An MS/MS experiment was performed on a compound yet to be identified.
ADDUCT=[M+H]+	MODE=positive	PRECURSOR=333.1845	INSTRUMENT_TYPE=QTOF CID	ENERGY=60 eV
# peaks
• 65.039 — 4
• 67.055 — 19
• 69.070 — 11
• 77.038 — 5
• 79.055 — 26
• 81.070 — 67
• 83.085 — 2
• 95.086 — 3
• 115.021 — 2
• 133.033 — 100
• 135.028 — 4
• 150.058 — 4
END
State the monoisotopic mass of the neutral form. 332.1770. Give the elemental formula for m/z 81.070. C6H9+. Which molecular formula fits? C15H28N2O4S. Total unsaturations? 3. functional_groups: alcohol, urea. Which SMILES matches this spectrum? CC(CO)(NC(=O)NCC1CCS(=O)(=O)C1)C1CCCCC1.
